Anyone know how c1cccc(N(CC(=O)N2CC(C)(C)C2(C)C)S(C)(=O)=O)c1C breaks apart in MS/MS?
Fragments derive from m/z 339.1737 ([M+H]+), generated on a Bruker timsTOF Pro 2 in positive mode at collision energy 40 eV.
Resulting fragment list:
+++ over 30%: 119.073 [C8H9N+], 120.081 [C8H10N+]
++ 5 to 30%: 118.065 [C8H8N+], 198.059 [C9H12NO2S+]
+ up to 5%: 91.055 [C7H7+], 176.095 [C10H12N2O+]
